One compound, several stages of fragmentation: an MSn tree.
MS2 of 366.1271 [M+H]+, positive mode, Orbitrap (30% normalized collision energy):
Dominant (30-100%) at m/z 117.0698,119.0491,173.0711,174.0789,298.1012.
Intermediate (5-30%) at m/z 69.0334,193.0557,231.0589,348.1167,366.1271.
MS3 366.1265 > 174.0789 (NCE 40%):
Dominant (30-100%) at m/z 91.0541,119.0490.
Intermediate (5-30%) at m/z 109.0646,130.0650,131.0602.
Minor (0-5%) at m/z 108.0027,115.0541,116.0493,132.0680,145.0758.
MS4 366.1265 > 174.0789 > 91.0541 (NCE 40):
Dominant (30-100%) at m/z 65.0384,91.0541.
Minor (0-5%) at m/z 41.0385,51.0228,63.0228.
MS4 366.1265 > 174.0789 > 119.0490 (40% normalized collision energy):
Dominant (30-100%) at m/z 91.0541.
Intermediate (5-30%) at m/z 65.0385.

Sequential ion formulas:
C20H20N3O2S+ -(C10H10NOS)-> C10H10N2O+ -(C3H3N2O)-> C7H7+
Formula: C20H19N3O2S
Smiles: c1cccc(-c2nnc(CSc3ccc(NC(=O)C4CC4)cc3)o2)c1C
Name: N-[4-({[5-(2-METHYLPHENYL)-1,3,4-OXADIAZOL-2-YL]METHYL}SULFANYL)PHENYL]CYCLOPROPANECARBOXAMIDE
